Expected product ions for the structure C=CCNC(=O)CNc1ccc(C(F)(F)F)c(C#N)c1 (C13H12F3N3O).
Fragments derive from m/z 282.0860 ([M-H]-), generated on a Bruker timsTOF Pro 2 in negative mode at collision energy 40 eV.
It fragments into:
159.0361 : 1.000
170.0224 : 0.526
181.0282 : 0.186
139.0305 : 0.168
150.0163 : 0.145
205.0210 : 0.061
152.0321 : 0.053
127.0302 : 0.049
